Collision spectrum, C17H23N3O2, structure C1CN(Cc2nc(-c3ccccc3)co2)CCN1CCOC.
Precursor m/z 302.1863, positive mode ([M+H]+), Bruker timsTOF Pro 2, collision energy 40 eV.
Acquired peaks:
# mid (5 to 30%)
70.066 [C4H8N+],97.076 [C5H9N2+],114.092 [C6H12NO+],142.111 [C7H14N2O+],158.060 [C10H8NO+]
# high (over 30%)
98.084 [C5H10N2+],103.055,157.134 [C8H17N2O+]
